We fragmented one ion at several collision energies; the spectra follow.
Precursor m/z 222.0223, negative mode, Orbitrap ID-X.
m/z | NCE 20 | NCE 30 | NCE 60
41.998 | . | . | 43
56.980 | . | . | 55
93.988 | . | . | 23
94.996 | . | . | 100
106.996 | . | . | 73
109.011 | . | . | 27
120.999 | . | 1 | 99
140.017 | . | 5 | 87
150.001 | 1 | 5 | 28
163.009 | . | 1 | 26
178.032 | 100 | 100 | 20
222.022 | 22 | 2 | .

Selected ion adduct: [M-H]-. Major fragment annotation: 178.032 C9H8NOS-, 163.009 C8H5NOS-, 150.001 C7H4NOS-, 140.017 C6H6NOS-, 120.999 C6H3NS-, 109.011 C6H5S-, 106.996 C6H3S-, 56.980 C2HS-. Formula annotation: C10H9NO3S. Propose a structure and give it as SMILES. O=C1CCSc2ccc(C(=O)O)cc2N1.
